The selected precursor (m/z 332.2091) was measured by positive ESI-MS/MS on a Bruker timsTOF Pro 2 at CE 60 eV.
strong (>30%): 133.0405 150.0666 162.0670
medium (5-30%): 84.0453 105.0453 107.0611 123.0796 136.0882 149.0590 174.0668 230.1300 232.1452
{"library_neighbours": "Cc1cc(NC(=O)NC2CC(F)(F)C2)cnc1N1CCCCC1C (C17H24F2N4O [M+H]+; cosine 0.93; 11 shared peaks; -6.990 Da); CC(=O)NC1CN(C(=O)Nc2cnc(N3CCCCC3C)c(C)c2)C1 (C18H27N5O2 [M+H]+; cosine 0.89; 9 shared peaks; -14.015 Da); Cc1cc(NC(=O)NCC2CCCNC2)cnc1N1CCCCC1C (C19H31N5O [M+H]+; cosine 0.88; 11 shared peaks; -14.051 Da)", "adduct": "[M+H]+", "formula": "C17H25N5O2", "fragments": "162.0670 C8H8N3O+, 150.0666 C7H8N3O+, 133.0405 C7H5N2O+, 107.0611 C6H7N2+, 105.0453 C6H5N2+", "groups": "lactam; urea; pyridine; piperidine", "smiles": "Cc1cc(NC(=O)NC2CNC(=O)C2)cnc1N1CCCCC1C", "name": "1-[5-methyl-6-(2-methylpiperidin-1-yl)pyridin-3-yl]-3-(5-oxopyrrolidin-3-yl)urea"}
